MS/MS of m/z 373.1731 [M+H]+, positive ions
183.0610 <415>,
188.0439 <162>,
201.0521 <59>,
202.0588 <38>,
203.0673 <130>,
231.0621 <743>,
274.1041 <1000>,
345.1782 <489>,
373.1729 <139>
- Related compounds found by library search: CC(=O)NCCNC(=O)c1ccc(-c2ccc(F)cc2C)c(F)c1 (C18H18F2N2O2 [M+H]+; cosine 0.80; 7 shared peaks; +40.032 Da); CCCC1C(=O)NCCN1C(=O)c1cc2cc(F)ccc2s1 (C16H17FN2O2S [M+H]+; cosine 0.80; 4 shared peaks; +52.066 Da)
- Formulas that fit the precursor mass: C23H26ClFO (+0.5 ppm), C21H22F2N2O2 (+2.4 ppm), C26H25Cl (+3.6 ppm); 82 CHNOPSFCl formulas within 10 ppm
- Determine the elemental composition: C21H22F2N2O2
- Known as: 4-{2,4'-difluoro-2'-methyl-[1,1'-biphenyl]-4-carbonyl}-3-(propan-2-yl)piperazin-2-one
- Resolved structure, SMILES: CC(C)C1C(=O)NCCN1C(=O)c1ccc(-c2ccc(F)cc2C)c(F)c1
- Which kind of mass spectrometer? Bruker timsTOF Pro 2
- Which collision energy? 20/40/60 eV combined
- CCS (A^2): 192.0
